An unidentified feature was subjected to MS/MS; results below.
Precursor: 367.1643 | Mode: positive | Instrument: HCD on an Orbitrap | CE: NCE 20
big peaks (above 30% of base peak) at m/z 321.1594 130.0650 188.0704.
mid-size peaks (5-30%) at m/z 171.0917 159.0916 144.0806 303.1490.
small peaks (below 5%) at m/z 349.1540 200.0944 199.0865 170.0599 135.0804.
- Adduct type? [M+H]+
- Which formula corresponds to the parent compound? C21H22N2O4
- Can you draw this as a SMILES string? Cc1ccc(C)c(OCC(=O)NC(Cc2c[nH]c3ccccc23)C(=O)O)c1
